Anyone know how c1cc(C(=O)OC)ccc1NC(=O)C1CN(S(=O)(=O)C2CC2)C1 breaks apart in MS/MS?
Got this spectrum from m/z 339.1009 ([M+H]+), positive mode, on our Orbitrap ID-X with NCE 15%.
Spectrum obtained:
(55.018,396) "C3H3O+"
(120.044,113) "C7H6NO+"
(152.071,315) "C8H10NO2+"
(164.071,520) "C9H10NO2+"
(206.048,106)
(206.081,288) "C11H12NO3+"
(218.081,72) "C12H12NO3+"
(273.123,47)
(307.075,999) "C14H15N2O4S+"
(325.085,751) "C14H17N2O5S+"
(339.101,313) "C15H19N2O5S+"
